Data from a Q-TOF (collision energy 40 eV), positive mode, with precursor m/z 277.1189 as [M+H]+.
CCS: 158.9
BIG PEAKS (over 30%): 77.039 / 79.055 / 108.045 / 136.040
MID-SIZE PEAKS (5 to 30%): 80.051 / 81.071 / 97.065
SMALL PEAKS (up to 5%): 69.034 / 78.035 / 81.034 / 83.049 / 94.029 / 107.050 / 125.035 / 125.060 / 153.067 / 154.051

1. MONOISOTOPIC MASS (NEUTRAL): 276.1110
2. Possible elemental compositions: C14H16N2O4 (+2.2 ppm), C11H20ClF3O2 (+4.5 ppm), C10H20F3O3P (+5.1 ppm), C14H17ClN4 (-9.2 ppm); 25 CHNOPSFCl formulas within 10 ppm
3. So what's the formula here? C14H16N2O4
4. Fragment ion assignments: 136.040 C7H6NO2+; 108.045 C6H6NO+; 80.051 C5H6N+; 79.055 C6H7+; 77.039 C6H5+
5. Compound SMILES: O=C(NC1CC(C(=O)O)C2CC12)c1ncoc1C1CC1
